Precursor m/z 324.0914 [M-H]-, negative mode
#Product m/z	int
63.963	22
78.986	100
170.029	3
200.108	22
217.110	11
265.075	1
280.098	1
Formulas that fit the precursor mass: C15H19NO5S (+0.9 ppm), C11H19NO10 (-6.8 ppm), C11H20F5NS2 (+9.1 ppm); 58 CHNOPSFCl formulas within 10 ppm. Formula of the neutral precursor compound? C15H19NO5S. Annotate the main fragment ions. 200.108 C13H14NO-; 78.986 CH3O2S-; 63.963 O2S-. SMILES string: CC(CC(=O)Nc1cc(C(=O)O)cc(S(C)(=O)=O)c1)C1CC1. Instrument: Bruker timsTOF Pro 2. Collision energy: 40 eV. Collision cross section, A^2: 182.9.
